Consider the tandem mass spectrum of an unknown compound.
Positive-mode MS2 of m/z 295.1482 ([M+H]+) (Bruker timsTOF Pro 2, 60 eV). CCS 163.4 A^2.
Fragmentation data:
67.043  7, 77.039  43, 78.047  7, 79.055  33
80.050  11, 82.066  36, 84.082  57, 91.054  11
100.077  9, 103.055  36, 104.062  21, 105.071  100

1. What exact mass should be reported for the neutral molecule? 294.1402
2. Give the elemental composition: C15H22N2O2S
3. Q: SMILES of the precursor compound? CSCc1cccc(CNC(=O)N2CCCC(O)C2)c1
4. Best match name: 3-hydroxy-N-({3-[(methylsulfanyl)methyl]phenyl}methyl)piperidine-1-carboxamide
